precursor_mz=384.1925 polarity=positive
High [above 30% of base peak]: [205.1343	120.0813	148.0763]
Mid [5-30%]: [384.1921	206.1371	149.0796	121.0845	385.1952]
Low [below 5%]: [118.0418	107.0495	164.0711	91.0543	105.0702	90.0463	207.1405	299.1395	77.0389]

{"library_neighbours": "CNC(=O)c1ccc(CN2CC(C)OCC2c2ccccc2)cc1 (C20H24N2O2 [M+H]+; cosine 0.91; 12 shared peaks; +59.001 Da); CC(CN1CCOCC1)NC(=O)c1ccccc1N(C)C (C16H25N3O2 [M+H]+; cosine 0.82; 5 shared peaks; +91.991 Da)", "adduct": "[M+H]+", "formula": "C21H25N3O4", "fragments": "205.1343 C12H17N2O+, 148.0763 C9H10NO+, 120.0813 C8H10N+", "smiles": "CNC(=O)c1ccc(CN(C)C(C)C(=O)Nc2ccc3c(c2)OCCO3)cc1", "instrument": "Bruker timsTOF Pro 2", "collision_energy": "stepped 20/40/60 eV", "ccs": "200.7"}
